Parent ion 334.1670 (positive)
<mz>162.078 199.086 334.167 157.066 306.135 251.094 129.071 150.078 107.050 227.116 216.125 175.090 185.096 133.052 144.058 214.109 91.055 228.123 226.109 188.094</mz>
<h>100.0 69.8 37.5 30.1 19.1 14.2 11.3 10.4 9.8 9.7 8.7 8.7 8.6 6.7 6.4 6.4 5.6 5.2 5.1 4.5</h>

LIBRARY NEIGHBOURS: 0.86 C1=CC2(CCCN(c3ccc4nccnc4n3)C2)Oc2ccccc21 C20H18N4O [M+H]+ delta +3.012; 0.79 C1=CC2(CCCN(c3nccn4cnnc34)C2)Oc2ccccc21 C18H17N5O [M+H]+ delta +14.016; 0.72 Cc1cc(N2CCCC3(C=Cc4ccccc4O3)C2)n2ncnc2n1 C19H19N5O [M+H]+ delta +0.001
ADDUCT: [M+H]+
NEUTRAL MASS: 333.1590
CANDIDATE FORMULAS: C19H19N5O (+2.3 ppm), C13H26F3NO3S (+3.5 ppm), C11H23F4N5S (-3.9 ppm), C15H25ClFN3O2 (-6.6 ppm); 35 CHNOPSFCl formulas within 10 ppm
FORMULA: C19H19N5O
NAME: 1'-{1-methyl-1H-pyrazolo[3,4-d]pyrimidin-4-yl}spiro[chromene-2,3'-piperidine]
SMILES: Cn1ncc2c(N3CCCC4(C=Cc5ccccc5O4)C3)ncnc21
INSTRUMENT: Bruker timsTOF Pro 2
COLLISION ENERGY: 40 eV
CCS: 173.0
